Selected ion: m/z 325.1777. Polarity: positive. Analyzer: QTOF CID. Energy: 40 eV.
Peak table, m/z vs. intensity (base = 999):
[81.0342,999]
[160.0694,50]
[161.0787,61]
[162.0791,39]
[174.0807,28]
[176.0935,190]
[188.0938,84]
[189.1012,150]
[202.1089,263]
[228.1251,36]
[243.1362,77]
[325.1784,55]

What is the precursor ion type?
[M+H]+
Determine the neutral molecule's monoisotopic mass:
324.1699
Precursor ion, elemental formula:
C17H21N6O+
m/z 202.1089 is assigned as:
C10H12N5+
Fragment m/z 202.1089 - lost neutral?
C7H9NO
Assigned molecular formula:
C17H20N6O
Which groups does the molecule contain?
tertiary amine, piperazine, furan, imidazole, pyrimidine
Propose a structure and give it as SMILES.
N1(Cc2ccco2)CCN(c2ncnc3c2ncn3C2CC2)CC1
